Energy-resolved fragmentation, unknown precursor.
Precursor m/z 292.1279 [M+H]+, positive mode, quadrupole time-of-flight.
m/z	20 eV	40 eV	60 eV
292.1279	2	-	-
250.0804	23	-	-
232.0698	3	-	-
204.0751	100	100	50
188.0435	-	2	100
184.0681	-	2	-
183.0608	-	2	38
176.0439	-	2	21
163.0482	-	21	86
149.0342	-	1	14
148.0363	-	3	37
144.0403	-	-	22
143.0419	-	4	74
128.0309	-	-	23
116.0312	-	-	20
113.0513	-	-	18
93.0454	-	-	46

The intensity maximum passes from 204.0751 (C8H9F3N3+) at low energy to 188.0435 (C7H5F3N3+) at high energy.
{"fragments": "250.0804 C9H11F3N3O2+; 204.0751 C8H9F3N3+; 188.0435 C7H5F3N3+; 176.0439 C6H5F3N3+; 143.0419 C6H5F2N2+", "formula": "C12H16F3N3O2", "smiles": "CC(C)OC(=O)C(C)N(C)c1nccc(C(F)(F)F)n1"}
